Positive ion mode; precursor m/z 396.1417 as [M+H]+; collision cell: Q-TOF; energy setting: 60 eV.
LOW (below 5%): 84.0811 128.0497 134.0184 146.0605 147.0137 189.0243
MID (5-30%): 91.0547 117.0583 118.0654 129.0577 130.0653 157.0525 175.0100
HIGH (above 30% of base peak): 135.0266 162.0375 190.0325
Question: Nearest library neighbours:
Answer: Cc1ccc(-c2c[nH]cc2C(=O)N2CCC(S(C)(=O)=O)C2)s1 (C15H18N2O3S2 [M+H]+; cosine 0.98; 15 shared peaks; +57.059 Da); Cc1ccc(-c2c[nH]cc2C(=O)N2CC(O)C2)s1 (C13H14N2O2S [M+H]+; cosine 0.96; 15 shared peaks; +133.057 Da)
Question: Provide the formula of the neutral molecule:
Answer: C18H25N3O3S2
Question: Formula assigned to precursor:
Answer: C18H26N3O3S2+
Question: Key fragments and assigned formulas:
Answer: 190.0325 C10H8NOS+, 189.0243 C10H7NOS+, 175.0100 C9H5NOS+, 162.0375 C9H8NS+, 157.0525 C10H7NO+, 147.0137 C8H5NS+, 146.0605 C9H8NO+, 84.0811 C5H10N+
Question: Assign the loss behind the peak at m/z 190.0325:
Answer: C8H18N2O2S
Question: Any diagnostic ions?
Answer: 84.0811 = tetrahydropyridinium (piperidine type)
Question: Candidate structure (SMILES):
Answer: CCN(C1CCN(C(=O)c2c[nH]cc2-c2ccc(C)s2)CC1)S(C)(=O)=O
